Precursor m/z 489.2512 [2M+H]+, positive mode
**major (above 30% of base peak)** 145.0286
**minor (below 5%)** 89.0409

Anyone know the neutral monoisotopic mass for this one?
244.1212
Elemental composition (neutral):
C14H16N2O2
double_bond_equivalents:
8
Which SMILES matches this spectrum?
CC1CN(C(=O)c2coc3ccccc23)CCN1
MS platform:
Bruker timsTOF Pro 2
Which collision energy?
60 eV
CCS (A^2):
277.6
